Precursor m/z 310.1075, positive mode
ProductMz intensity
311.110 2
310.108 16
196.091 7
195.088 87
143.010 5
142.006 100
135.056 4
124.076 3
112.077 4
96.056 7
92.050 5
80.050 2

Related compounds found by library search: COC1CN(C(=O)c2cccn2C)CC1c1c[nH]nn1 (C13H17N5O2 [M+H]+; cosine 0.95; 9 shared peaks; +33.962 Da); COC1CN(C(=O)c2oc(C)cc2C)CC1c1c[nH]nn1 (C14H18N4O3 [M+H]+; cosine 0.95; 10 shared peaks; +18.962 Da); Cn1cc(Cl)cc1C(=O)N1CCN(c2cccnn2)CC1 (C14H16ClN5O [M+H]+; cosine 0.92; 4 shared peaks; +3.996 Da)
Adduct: [M+H]+
What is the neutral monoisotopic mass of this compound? 309.0993
Which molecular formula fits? C13H16ClN5O2
Major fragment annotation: 195.088 C8H11N4O2+; 142.006 C6H5ClNO+; 112.077 C6H10NO+; 96.056 C4H6N3+; 92.050 C6H6N+
What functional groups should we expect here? amide; methoxy; pyrrolidine; aryl chloride
Give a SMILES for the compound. COC1CN(C(=O)c2cc(Cl)cn2C)CC1c1c[nH]nn1
Instrument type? Bruker timsTOF Pro 2
Energy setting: 20 eV
Collision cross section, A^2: 169.2
